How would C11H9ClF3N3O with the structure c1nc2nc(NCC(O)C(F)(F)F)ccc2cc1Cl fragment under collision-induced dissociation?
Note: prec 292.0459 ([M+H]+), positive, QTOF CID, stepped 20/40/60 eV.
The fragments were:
mz, Rel. Int. (%)
113.0033, 5
135.9955, 3
137.0032, 5
137.9983, 2
163.0065, 12
164.0140, 65
179.0246, 3
180.0328, 3
192.0327, 10
193.0403, 18
234.0233, 8
292.0471, 100
Collision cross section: 158.8
